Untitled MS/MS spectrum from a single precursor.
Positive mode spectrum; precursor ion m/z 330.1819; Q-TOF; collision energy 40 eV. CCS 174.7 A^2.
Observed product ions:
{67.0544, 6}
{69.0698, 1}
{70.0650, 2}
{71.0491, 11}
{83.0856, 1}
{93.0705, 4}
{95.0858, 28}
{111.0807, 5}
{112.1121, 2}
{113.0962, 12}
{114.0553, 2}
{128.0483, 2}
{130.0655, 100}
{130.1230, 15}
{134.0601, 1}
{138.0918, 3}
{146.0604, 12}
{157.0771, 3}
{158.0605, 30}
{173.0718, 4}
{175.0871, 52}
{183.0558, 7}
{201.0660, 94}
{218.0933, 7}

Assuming [M+H]+, subtracting the adduct gives 330.1819 - 1.0073 = 329.1746 Da for the neutral.
Against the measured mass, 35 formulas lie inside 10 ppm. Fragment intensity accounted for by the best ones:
C11H23N9OS 0.0 ppm, 65%
C18H23N3O3 +2.1 ppm, 99%
C12H24N7O2P +5.2 ppm, 65%
C11H20FN9O2 +6.8 ppm, 64%
C13H21F2N7O -8.9 ppm, 64%
C18H23N3O3 is favoured by the fragmentation data (+2.1 ppm; RDBE 9).
Annotated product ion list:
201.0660 C11H9N2O2+, loss of C7H15NO
175.0871 C10H11N2O+, loss of C8H13NO2
158.0605 C10H8NO+, loss of C8H16N2O2
146.0604 C9H8NO+, loss of C9H16N2O2
130.1230 C7H16NO+, loss of C11H8N2O2
130.0655 C9H8N+, loss of C9H16N2O3
113.0962 C7H13O+, loss of C11H11N3O2
95.0858 C7H11+, loss of C11H13N3O3
71.0491 C4H7O+, loss of C14H17N3O2
Structural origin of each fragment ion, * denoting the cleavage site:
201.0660 *C(=O)NCc1cc(=O)[nH]c2ccccc12
175.0871 *NCc1cc(=O)[nH]c2ccccc12
158.0605 *Cc1cc(=O)[nH]c2ccccc12
146.0604 *c1cc(=O)[nH]c2ccccc12
In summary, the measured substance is O=C(NCCC1CCCCO1)NCc1cc(=O)[nH]c2ccccc12, of composition C18H23N3O3.
